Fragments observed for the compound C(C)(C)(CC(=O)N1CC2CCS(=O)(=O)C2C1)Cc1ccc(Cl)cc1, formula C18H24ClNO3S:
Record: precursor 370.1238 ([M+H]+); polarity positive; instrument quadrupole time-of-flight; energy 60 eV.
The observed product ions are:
peakList <- data.frame(mzs = c(89.040, 103.055, 125.016, 139.032, 141.071, 155.087, 156.095, 162.059, 176.040),
  intensities = c(35, 32, 999, 79, 68, 28, 172, 226, 27),
  ion = c("C7H5+", NA, "C7H6Cl+", NA, NA, "C12H11+", "C12H12+", "C6H12NO2S+", NA))
